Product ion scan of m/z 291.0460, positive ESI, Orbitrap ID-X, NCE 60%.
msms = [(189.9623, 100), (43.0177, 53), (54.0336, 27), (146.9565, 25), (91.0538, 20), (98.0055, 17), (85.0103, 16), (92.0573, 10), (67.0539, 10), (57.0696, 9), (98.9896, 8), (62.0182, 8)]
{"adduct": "[M+H]+", "precursor_ion": "C10H15N2O4S2+", "formula": "C10H14N2O4S2", "smiles": "s1cc(C(=O)NC2(C)CCOC2)cc1S(N)(=O)=O"}
